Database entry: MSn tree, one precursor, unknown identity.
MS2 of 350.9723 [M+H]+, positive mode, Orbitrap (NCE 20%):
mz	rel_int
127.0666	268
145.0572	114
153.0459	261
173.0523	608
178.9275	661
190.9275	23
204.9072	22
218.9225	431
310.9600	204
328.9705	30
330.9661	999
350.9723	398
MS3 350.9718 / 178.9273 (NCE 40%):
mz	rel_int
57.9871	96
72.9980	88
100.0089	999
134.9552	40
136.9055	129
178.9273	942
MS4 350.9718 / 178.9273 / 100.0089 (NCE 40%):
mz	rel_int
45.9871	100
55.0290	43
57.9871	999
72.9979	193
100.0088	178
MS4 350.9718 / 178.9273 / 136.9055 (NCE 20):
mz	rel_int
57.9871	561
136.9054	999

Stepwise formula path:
C10H10BrF2N4OS+, minus C7H6F2N2O gives C3H4BrN2S+, minus Br gives C3H4N2S+
C10H10BrF2N4OS+, minus C7H6F2N2O gives C3H4BrN2S+, minus CH2N2 gives C2H2BrS+
1. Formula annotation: C10H9BrF2N4OS
2. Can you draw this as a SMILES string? c1nc(NC(=O)Cn2nc(C(F)F)cc2C)sc1Br
3. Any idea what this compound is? N-(5-bromo-1,3-thiazol-2-yl)-2-[3-(difluoromethyl)-5-methyl-1H-pyrazol-1-yl]acetamide
